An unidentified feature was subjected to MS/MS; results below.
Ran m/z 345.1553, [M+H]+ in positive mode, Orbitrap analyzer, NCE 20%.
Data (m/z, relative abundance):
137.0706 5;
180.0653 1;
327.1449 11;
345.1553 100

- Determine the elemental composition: C17H20N4O4
- Connectivity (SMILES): COc1cc(NC(=O)c2cc(N3CCOCC3)ncn2)cc(OC)c1
